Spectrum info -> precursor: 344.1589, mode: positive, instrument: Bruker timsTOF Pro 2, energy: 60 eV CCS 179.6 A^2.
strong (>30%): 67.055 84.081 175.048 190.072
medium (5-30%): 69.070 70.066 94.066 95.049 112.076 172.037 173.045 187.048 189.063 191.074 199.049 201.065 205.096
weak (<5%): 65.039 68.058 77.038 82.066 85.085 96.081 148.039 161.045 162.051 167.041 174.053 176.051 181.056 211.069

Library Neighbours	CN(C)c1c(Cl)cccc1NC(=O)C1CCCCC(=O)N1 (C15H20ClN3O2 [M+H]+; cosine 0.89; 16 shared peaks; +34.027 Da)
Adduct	[M+H]+
Neutral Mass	343.1508
Candidate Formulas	C19H22FN3S (-0.7 ppm), C13H21F4N3O3 (-0.8 ppm), C13H22ClN7O2 (-2.1 ppm), C16H20F3N3O2 (+2.5 ppm); 52 CHNOPSFCl formulas within 10 ppm
Formula	C16H20F3N3O2
Precursor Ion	C16H21F3N3O2+
Fragments	190.072 C8H9F3N2+, 112.076 C6H10NO+, 84.081 C5H10N+, 69.070 C5H9+, 67.055 C5H7+
Smiles	CN(C)c1ccc(C(F)(F)F)cc1NC(=O)C1CCCCC(=O)N1
Name	N-[2-(dimethylamino)-5-(trifluoromethyl)phenyl]-7-oxoazepane-2-carboxamide
